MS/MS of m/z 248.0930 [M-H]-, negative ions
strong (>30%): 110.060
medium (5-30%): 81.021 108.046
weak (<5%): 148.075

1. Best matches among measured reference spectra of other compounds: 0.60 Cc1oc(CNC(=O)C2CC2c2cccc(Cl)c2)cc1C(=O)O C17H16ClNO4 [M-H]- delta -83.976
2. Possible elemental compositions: C13H15NO4 (+0.7 ppm), C8H16ClN5O2 (+4.1 ppm), C14H11N5 (-4.7 ppm), C14H16FNS (+6.1 ppm); 10 CHNOPSFCl formulas within 10 ppm
3. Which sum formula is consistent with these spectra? C13H15NO4
4. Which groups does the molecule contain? carboxylic acid; amide; furan
5. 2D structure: C1C=CCC1C(=O)NCc1cc(C(=O)O)c(C)o1
6. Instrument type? Bruker timsTOF Pro 2
7. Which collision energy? 40 eV
8. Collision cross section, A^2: 169.4
